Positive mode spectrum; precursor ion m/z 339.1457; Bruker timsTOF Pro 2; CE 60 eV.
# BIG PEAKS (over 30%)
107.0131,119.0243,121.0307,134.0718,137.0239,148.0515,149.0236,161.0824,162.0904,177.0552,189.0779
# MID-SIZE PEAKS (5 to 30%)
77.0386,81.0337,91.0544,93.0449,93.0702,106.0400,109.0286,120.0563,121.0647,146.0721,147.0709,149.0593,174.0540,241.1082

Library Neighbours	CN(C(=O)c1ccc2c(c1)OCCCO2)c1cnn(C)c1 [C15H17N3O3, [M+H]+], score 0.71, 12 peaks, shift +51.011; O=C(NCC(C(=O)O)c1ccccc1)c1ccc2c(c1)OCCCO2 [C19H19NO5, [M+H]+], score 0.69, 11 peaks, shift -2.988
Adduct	[M+H]+
Neutral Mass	338.1379
Candidate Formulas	C18H18N4O3 (+1.6 ppm), C14H23FO8 (+2.2 ppm), C13H18F4N4O2 (+5.4 ppm); 54 CHNOPSFCl formulas within 10 ppm
Formula	C18H18N4O3
Fragments	189.0779 C9H9N4O+, 177.0552 C10H9O3+, 161.0824 C8H9N4+, 149.0236 C8H5O3+, 137.0239 C7H5O3+, 134.0718 C7H8N3+, 121.0307 C7H5O2+, 107.0131 C6H3O2+
Diagnostic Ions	77.0386 = phenyl
Smiles	O=C(Nc1cnc2c(c1)c(C)nn2C)c1ccc2c(c1)OCCCO2
